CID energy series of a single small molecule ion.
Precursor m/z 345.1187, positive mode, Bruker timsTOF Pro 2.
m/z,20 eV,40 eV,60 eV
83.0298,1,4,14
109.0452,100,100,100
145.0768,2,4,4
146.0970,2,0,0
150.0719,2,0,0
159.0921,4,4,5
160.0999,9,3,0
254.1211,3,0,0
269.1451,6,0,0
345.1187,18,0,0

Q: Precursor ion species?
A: [M+H]+
Q: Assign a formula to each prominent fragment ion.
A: 109.0452 C7H6F+
Q: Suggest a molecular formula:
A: C17H17FN4OS
Q: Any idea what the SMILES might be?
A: Cc1cccc(C)c1-n1nnnc1CS(=O)Cc1ccc(F)cc1
